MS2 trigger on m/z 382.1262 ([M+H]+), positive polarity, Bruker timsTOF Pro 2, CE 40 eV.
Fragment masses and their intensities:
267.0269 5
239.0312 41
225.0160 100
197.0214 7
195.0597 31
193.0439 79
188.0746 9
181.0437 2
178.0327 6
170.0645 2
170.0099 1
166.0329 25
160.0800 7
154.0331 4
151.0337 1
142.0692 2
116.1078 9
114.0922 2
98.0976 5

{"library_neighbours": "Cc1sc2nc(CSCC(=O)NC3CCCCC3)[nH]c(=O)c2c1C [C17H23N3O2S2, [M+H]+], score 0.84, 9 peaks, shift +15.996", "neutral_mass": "381.1181", "formula": "C17H23N3O3S2", "smiles": "C1(C)CN(C(=O)CSCc2nc3sc(C)c(C)c3c(=O)[nH]2)CC(C)O1"}
